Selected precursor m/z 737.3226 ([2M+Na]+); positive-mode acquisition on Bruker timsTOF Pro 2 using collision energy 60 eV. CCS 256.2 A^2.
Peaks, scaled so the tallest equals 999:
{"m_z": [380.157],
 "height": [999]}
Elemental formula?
C17H22F3N3O2
